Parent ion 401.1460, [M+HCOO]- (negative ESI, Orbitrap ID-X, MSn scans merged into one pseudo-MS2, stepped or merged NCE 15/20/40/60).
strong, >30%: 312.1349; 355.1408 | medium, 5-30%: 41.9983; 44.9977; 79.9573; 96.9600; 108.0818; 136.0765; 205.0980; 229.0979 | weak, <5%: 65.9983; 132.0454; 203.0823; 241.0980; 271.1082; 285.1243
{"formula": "C18H20N4O4", "fragments": "355.1408 C18H19N4O4-, 312.1349 C17H18N3O3-, 205.0980 C11H13N2O2-, 136.0765 C8H10NO-, 41.9983 CNO-", "neutral_losses": "CH2O2 (formic acid from the adduct) to 355.1408", "diagnostic_ions": "41.9983 = cyanate", "smiles": "CC(C)c1cc(C(=O)N2CC3CC2C3c2ocnc2C(N)=O)cc(=O)[nH]1"}
